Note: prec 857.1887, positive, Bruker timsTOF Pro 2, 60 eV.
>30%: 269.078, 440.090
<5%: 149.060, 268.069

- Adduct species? [2M+Na]+
- Formula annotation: C19H19N3O6S
- State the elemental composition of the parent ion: C38H38N6NaO12S2+
- Rings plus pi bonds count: 12
- Substructures: ester, methoxy, benzene ring, pyrazole
- Compound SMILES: CCOc1ccccc1C(=O)Oc1cc(N)n(S(=O)(=O)c2ccc(OC)cc2)n1
- Proposed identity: 5-amino-1-(4-methoxybenzenesulfonyl)-1H-pyrazol-3-yl 2-ethoxybenzoate
